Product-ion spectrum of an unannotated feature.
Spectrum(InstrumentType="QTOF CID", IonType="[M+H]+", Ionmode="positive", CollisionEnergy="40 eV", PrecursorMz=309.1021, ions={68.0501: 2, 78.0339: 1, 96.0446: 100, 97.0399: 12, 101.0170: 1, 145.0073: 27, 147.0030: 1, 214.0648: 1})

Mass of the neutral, [M+H]+ basis: 309.1021 - 1.0073 = 308.0948 Da
My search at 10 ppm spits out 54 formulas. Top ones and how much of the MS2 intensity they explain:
C13H16N4O3S +1.7 ppm, 100%
C10H17FN4O4S -2.0 ppm, 100%
C8H11F3N8O2 -2.9 ppm, 100%
C11H21N2O4PS -3.7 ppm, 100%
Candidates C13H16N4O3S and C8H11F3N8O2 explain the spectrum equally; C13H16N4O3S is correct (+1.7 ppm, RDBE 8).
Breaking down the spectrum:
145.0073 C4H5N2O2S+, loss of C9H12N2O
96.0446 C5H6NO+, loss of C8H11N3O2S
What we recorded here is 3-({1-[(1-methyl-1H-pyrazol-5-yl)sulfonyl]pyrrolidin-3-yl}oxy)pyridine, with formula C13H16N4O3S and SMILES Cn1nccc1S(=O)(=O)N1CCC(Oc2cccnc2)C1.
